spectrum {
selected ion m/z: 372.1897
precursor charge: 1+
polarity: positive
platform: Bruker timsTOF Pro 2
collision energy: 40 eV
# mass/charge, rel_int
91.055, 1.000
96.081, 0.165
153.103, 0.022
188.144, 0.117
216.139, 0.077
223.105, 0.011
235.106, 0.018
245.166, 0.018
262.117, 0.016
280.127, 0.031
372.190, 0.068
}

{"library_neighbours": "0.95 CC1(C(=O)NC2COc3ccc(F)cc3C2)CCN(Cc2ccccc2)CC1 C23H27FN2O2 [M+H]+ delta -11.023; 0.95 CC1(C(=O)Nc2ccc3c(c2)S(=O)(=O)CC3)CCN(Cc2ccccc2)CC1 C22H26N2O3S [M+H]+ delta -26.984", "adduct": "[M+H]+", "candidate_formulas": "C18H24F3N3O2 (+1.0 ppm), C15H31ClFN3O2S (+4.0 ppm), C24H22FN3 (+7.1 ppm), C13H22F5N7 (-8.8 ppm); 59 CHNOPSFCl formulas within 10 ppm", "formula": "C18H24F3N3O2", "diagnostic_ions": "91.055 = benzyl/tropylium", "smiles": "CC1(C(=O)NCC(=O)NCC(F)(F)F)CCN(Cc2ccccc2)CC1", "name": "2-[(1-benzyl-4-methylpiperidin-4-yl)formamido]-N-(2,2,2-trifluoroethyl)acetamide"}
